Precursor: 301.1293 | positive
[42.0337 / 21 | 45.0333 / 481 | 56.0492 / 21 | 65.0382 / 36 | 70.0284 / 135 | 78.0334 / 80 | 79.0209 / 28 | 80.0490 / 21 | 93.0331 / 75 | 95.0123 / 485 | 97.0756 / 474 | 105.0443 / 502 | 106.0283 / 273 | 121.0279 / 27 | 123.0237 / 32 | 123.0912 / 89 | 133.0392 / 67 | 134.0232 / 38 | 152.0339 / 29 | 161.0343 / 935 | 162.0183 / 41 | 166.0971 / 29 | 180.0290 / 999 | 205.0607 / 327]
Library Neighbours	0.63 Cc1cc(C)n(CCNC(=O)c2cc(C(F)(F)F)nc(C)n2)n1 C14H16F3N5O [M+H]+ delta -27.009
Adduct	[M+H]+
Formula	C15H16N4O3
Smiles	Cc1cc(C)n(CCNC(=O)c2cc(-c3ccco3)on2)n1
Instrument	Orbitrap ID-X
Collision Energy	60% (normalized)
